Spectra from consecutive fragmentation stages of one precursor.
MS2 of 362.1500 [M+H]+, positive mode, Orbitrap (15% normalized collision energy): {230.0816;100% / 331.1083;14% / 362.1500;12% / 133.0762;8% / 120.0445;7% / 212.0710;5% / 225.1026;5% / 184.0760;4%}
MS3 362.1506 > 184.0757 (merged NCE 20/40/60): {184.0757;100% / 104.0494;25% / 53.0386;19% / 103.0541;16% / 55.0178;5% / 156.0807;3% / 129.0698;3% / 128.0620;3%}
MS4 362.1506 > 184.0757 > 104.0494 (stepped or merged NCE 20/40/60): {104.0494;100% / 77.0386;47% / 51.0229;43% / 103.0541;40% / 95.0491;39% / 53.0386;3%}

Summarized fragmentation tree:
C21H20N3O3+ -(C9H10N2O2)-> C12H10NO+ -(C5H4O)-> C7H6N+
{"formula": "C21H19N3O3", "smiles": "CNC(=O)c1cccc(NC(=O)c2nc(-c3ccccc3)oc2C2CC2)c1"}
